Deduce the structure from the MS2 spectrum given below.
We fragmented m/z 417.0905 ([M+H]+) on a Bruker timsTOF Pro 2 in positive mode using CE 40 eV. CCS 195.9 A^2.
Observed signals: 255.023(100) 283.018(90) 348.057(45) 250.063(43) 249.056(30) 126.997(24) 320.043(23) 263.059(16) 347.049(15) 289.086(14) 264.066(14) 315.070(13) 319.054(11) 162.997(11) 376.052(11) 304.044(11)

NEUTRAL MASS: 416.0831
PRECURSOR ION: C23H17N2O4S+
FORMULA: C23H16N2O4S
GROUPS: lactam, benzene ring, thiazole
SMILES: C=CCOc1cccc(C2c3c(oc4ccccc4c3=O)C(=O)N2c2nccs2)c1
